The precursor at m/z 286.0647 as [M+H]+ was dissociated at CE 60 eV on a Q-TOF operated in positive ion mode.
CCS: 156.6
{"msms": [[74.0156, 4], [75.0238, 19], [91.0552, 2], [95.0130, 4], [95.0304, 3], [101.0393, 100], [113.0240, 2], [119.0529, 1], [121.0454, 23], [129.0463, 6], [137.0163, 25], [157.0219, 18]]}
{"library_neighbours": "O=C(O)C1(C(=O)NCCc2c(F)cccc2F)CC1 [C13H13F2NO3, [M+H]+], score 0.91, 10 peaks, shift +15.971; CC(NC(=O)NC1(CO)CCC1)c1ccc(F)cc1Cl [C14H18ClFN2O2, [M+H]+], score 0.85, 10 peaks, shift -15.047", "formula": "C13H13ClFNO3", "smiles": "O=C(O)C1(C(=O)NCCc2c(F)cccc2Cl)CC1"}
